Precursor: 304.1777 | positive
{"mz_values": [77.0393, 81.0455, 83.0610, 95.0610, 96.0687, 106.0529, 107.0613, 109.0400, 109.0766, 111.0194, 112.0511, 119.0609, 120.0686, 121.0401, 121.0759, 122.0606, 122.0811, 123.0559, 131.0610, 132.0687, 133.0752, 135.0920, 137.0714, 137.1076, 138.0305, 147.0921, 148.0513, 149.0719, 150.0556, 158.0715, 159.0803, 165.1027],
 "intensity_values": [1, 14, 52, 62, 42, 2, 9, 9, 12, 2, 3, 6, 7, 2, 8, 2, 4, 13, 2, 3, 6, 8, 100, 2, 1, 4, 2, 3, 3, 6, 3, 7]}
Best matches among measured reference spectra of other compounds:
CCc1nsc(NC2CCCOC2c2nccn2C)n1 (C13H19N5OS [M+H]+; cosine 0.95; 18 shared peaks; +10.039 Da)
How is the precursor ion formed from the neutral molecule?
[M+H]+
State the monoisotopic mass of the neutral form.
303.1695
Formula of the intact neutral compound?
C15H21N5O2
Give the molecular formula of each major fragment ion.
137.0714 C7H9N2O+, 96.0687 C5H8N2+, 95.0610 C5H7N2+, 83.0610 C4H7N2+, 81.0455 C4H5N2+
Proposed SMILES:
CCOc1cc(NC2CCCOC2c2nccn2C)ncn1
Which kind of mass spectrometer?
Bruker timsTOF Pro 2
Energy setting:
60 eV
Collision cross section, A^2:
172.7
